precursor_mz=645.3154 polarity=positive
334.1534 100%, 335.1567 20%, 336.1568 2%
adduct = [2M+Na]+
formula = C18H21N3O2
fragments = 334.1534 C18H21N3NaO2+
instrument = Bruker timsTOF Pro 2
collision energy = 20 eV
ccs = 264.4
